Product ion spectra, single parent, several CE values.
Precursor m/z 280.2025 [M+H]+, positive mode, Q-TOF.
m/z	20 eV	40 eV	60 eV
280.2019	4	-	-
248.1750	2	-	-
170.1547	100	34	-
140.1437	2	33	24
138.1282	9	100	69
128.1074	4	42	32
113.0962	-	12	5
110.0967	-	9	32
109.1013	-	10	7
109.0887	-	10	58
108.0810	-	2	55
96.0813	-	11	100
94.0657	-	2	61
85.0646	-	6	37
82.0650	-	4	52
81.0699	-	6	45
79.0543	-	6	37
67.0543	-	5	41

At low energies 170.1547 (C10H20NO+) dominates the spectrum; 96.0813 (C6H10N+) does so at high energies.
Fragments: 170.1547 C10H20NO+, 140.1437 C9H18N+, 138.1282 C9H16N+, 128.1074 C7H14NO+, 113.0962 C7H13O+, 110.0967 C7H12N+, 109.1013 C8H13+, 109.0887 C7H11N+
Formula: C15H25N3O2
Smiles: CCCC1(COC)CCCN1Cc1nc(C2CC2)no1
